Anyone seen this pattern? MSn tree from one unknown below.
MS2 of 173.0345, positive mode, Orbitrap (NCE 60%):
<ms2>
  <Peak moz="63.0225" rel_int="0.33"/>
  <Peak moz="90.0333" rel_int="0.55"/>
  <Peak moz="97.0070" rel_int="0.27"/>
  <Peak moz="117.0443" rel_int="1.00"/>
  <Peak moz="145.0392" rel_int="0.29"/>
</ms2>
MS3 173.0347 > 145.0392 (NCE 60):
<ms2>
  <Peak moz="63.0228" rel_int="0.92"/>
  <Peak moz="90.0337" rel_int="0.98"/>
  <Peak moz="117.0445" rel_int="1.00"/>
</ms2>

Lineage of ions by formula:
C9H5N2O2+ -(CO)-> C8H5N2O+
1. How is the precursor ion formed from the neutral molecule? [M+H-H2O]+
2. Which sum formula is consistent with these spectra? C9H6N2O3
3. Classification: Organoheterocyclic compounds / Diazanaphthalenes
4. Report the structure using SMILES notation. O=C(O)c1c[nH]c2ccncc2c1=O
5. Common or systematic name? 4-HYDROXY-1,6-NAPHTHYRIDINE-3-CARBOXYLIC ACID
